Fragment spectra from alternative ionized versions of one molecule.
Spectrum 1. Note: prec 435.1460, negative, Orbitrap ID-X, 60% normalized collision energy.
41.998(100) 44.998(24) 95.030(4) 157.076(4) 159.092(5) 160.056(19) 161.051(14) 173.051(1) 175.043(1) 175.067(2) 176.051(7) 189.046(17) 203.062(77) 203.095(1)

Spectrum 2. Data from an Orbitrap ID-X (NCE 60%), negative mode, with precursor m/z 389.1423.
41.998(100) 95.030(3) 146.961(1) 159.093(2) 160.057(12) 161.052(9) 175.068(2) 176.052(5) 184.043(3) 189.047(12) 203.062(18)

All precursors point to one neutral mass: 390.1478 from 435.1460 as [M+HCOO]-; 390.1496 from 389.1423 as [M-H]-.
Formula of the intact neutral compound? C22H19FN4O2. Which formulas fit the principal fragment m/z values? from the [M-H]- precursor, 203.062 C11H8FN2O-; 189.047 C10H6FN2O-; 161.052 C9H6FN2-; 95.030 C6H4F-; 41.998 CNO-. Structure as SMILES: O=C(Cn1cnc(-c2ccc(F)cc2)cc1=O)NCCc1c[nH]c2ccccc12.
